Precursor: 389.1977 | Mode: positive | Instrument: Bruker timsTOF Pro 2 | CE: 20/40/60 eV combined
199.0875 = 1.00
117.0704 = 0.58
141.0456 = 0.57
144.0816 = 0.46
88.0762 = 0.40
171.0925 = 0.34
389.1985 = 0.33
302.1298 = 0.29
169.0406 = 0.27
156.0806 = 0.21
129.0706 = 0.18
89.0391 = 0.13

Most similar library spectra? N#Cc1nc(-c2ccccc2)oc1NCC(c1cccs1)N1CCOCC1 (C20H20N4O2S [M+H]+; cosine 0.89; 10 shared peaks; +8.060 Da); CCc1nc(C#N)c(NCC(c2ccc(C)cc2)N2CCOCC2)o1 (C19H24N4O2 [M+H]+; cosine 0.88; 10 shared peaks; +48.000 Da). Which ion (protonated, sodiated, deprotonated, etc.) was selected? [M+H]+. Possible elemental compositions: C23H24N4O2 (+1.3 ppm), C13H33N4O5PS (-1.3 ppm), C15H34ClN2O5P (+2.7 ppm), C18H25ClN8 (+3.5 ppm), C15H29ClN8S (-5.2 ppm); 88 CHNOPSFCl formulas within 10 ppm. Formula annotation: C23H24N4O2. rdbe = 14. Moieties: tertiary amine; nitrile; benzene ring; morpholine. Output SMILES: Cc1ccc(C(CNc2oc(-c3ccccc3)nc2C#N)N2CCOCC2)cc1.
